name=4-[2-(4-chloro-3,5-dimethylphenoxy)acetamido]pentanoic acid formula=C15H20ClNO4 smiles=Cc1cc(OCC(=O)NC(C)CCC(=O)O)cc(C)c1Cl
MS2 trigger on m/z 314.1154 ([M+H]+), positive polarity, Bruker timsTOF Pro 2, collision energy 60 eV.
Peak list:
77.0396  49 C6H5+
78.0470  6
79.0550  8
82.0661  4 C5H8N+
83.0502  3 C5H7O+
91.0555  3 C7H7+
100.0767  7 C5H10NO+
102.0470  10 C8H6+
103.0550  100 C8H7+
105.0700  10 C8H9+
139.0317  59 C8H8Cl+
141.0465  5 C8H10Cl+
